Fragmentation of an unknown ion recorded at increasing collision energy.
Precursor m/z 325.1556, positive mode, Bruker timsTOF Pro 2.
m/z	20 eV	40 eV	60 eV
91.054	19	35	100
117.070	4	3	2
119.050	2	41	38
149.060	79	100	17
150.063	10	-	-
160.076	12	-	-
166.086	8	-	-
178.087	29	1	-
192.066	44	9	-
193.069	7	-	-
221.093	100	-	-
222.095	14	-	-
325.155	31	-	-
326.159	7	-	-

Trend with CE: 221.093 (C11H13N2O3+) dominant early, 91.054 (C7H7+) dominant late.
Adduct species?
[M+H]+
Base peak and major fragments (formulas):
221.093 C11H13N2O3+; 192.066 C10H10NO3+; 178.087 C10H12NO2+; 160.076 C10H10NO+; 149.060 C9H9O2+; 119.050 C8H7O+; 91.054 C7H7+
Candidate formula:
C19H20N2O3
In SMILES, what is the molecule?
c1ccccc1C1CCN1C(=O)NCCc1ccc2c(c1)OCO2
